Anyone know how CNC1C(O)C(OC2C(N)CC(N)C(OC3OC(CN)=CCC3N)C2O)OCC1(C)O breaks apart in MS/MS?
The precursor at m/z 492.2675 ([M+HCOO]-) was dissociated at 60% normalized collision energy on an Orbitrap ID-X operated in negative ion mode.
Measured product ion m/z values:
strong (>30%): 44.9977 [CHO2-]
medium (5-30%): 59.0133 [C2H3O2-] 70.0293 [C3H4NO-] 72.0449 [C3H6NO-] 84.0449 [C4H6NO-] 102.0554 [C4H8NO2-] 125.0714 [C6H9N2O-] 161.0925 [C6H13N2O3-]
weak (<5%): 57.0342 [C3H5O-] 58.0055 72.9925 [C2HO3-] 73.0289 [C3H5O2-] 143.0821 [C6H11N2O2-]
